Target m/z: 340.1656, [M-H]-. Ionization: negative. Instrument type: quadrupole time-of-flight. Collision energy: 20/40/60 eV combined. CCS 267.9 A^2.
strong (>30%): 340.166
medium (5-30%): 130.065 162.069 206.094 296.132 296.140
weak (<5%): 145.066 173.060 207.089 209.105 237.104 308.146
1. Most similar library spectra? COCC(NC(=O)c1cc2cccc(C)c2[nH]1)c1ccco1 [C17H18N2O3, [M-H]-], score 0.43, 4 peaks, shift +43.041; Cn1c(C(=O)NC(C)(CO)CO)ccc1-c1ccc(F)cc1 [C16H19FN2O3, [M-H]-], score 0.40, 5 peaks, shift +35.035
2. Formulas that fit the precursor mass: C14H32ClN3S2 (+0.8 ppm), C12H28FN5OS2 (+2.8 ppm), C19H23N3O3 (-3.1 ppm), C13H29Cl2N5O (-6.0 ppm), C13H29FN3O2PS (+7.8 ppm); 41 CHNOPSFCl formulas within 10 ppm
3. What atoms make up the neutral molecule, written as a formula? C19H23N3O3
4. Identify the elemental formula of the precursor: C19H22N3O3-
5. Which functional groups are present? amide; methoxy; benzene ring; pyrazole
6. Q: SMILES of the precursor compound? COC1(c2ccccc2)CN(C(=O)c2n[nH]c3c2CC(C)OC3C)C1
